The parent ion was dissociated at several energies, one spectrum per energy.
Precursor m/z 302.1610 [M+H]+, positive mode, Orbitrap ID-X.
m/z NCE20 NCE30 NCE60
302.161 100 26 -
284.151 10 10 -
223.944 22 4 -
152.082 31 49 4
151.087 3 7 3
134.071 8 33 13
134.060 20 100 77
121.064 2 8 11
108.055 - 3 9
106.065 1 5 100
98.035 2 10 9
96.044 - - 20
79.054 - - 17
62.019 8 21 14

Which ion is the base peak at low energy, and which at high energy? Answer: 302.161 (C15H20N5O2+) and 106.065 (C7H8N+), respectively.
{"fragments": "284.151 C15H18N5O+, 152.082 C7H10N3O+, 134.071 C7H8N3+, 134.060 C8H8NO+, 106.065 C7H8N+, 98.035 C3H4N3O+, 96.044 C5H6NO+", "formula": "C15H19N5O2", "smiles": "c1nccc(C(=O)NCC2CCC(c3ncn[nH]3)O2)c1CC"}
